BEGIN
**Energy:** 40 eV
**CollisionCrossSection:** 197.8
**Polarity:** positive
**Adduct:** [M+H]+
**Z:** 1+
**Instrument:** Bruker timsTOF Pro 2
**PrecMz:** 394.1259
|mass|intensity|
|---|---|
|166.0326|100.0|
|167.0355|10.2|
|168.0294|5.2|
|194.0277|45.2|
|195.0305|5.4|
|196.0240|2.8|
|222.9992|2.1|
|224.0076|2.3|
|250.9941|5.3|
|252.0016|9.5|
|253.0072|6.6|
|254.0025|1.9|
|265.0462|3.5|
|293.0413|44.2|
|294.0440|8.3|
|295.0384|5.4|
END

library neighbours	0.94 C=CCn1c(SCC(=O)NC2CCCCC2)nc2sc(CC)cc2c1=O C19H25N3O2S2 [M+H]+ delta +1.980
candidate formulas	C18H23N3O3S2 (+1.4 ppm), C10H19F4N7O3S (-5.1 ppm), C11H23F3N5O3PS (-6.4 ppm); 141 CHNOPSFCl formulas within 10 ppm
formula	C18H23N3O3S2
fragments	293.0413 C13H13N2O2S2+; 265.0462 C12H13N2OS2+; 252.0016 C10H8N2O2S2+; 250.9941 C10H7N2O2S2+
rdbe	9
smiles	C=CCn1c(SCC(=O)NCC2CCCO2)nc2sc(C)c(C)c2c1=O
